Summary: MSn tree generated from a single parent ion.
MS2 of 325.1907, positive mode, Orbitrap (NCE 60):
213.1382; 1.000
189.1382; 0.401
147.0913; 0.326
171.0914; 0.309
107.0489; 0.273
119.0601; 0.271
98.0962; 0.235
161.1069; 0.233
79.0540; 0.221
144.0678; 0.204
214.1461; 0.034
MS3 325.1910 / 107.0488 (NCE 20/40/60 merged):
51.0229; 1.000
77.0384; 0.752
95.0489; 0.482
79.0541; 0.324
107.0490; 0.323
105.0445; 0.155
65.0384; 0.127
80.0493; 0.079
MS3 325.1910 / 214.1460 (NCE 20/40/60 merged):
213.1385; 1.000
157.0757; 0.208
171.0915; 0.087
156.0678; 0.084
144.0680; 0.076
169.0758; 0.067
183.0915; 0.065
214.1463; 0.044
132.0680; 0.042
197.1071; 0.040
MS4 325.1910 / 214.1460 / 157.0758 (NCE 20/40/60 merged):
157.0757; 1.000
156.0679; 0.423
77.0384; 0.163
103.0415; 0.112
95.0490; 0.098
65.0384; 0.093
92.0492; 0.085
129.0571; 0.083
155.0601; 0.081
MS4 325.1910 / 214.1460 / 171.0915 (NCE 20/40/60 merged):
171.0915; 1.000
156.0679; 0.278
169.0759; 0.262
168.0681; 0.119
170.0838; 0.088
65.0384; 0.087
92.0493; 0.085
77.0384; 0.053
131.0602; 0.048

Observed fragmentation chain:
C20H25N2O2+, minus C13H18N2O gives C7H7O+
C20H25N2O2+, minus C6H7O2 gives C14H18N2+, minus C4H9 gives C10H9N2+
C20H25N2O2+, minus C6H7O2 gives C14H18N2+, minus C3H7 gives C11H11N2+
{"adduct": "[M+H]+", "formula": "C20H24N2O2", "smiles": "c1cccc(OCC(=O)Nc2ccccc2N2CCC(C)CC2)c1"}
